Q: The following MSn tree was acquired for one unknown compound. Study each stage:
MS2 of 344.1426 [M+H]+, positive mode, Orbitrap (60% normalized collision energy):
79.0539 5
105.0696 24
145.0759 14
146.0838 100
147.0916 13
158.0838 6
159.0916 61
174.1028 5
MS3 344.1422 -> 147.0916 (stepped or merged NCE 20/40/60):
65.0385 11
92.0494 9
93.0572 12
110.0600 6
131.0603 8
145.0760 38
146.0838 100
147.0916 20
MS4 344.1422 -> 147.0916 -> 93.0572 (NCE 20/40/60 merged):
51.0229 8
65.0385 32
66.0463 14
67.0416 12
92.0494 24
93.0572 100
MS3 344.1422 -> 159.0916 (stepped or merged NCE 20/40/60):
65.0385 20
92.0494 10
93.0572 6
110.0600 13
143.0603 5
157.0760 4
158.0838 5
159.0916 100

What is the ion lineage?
C18H22N3O2S+ -(C9H11NO2S)-> C9H11N2+
C18H22N3O2S+ -(C8H11NO2S)-> C10H11N2+
Formula	C18H21N3O2S
Smiles	Cc1ccc(S(=O)(=O)NCCc2cn3cccc(C)c3n2)c(C)c1
